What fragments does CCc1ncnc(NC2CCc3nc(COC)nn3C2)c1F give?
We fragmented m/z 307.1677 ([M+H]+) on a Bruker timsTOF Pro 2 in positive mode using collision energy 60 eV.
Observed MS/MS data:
strong (>30%): 134.0717 [C7H8N3+]
medium (5-30%): 77.0392 78.0347 80.0502 93.0457 107.0614 151.0567 166.0780 [C8H9FN3+] 178.0774 [C9H9FN3+]
weak (<5%): 66.0471 67.0423 [C4H5N+] 79.0550 106.0659 180.0930 [C9H11FN3+]
CCS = 177.0
